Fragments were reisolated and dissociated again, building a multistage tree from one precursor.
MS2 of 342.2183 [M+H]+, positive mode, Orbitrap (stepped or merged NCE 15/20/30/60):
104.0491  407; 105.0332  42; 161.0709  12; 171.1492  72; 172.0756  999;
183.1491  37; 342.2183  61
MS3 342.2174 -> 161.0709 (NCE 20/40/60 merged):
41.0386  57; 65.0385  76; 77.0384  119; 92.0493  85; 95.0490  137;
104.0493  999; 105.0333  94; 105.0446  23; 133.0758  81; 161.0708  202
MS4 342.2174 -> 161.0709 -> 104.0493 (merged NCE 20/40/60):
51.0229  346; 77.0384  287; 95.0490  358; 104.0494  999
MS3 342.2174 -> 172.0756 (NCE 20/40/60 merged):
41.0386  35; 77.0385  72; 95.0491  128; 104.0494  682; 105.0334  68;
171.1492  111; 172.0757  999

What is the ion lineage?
C20H28N3O2+ -(C11H19NO)-> C9H9N2O+ -(C2H3NO)-> C7H6N+
C20H28N3O2+ -(C9H18N2O)-> C11H10NO+
formula: C20H27N3O2
smiles: Cc1nc(-c2ccccc2)oc1CN1CCN(CC2CCCO2)CC1
